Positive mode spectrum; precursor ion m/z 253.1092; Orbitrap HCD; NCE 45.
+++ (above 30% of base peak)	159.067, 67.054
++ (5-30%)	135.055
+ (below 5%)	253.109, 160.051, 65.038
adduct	[M+H]+
formula	C14H12N4O
fragments	159.067 C8H7N4+, 135.055 C7H7N2O+, 67.054 C5H7+, 65.038 C5H5+
smiles	C1=CCC(c2nc(-c3nccc4[nH]ccc34)no2)C1
